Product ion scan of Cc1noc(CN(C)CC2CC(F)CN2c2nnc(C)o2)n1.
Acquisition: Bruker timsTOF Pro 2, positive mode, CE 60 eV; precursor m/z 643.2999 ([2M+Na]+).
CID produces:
peak_mz;Relative intensity
154.0775;9
184.0884;13
196.0870;9
227.1307;100
Collision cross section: 233.5
